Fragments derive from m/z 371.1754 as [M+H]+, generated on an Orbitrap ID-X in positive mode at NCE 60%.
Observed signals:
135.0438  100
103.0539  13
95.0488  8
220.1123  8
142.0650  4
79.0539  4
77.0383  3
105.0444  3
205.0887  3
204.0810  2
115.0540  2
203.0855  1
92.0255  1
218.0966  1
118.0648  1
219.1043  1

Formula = C24H22N2O2
Name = N-[2-(1H-indol-3-yl)-2-phenylethyl]-2-methoxybenzamide
Smiles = COc1ccccc1C(=O)NCC(c1ccccc1)c1c[nH]c2ccccc12
